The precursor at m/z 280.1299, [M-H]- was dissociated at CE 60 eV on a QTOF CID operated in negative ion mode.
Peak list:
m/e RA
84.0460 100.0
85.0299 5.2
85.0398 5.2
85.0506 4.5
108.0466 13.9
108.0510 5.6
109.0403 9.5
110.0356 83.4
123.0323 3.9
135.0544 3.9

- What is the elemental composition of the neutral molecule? C13H19N3O4
- Give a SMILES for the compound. CC(C)(C)c1noc(C(C)NC(=O)C2(C(=O)O)CC2)n1
